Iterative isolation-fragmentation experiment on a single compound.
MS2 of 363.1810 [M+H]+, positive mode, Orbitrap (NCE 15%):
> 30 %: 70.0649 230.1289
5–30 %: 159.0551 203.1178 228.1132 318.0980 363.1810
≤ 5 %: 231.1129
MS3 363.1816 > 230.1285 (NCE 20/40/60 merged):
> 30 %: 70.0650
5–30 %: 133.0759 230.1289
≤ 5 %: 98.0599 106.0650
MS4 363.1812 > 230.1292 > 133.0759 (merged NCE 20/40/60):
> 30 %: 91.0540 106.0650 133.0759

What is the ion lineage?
C21H23N4O2+ -(C8H7NO)-> C13H16N3O+ -(C5H7NO)-> C8H9N2+
FORMULA	C21H22N4O2
SMILES	Cc1ccc(NC(=O)N2CCCC2c2nc(-c3ccccc3C)no2)cc1
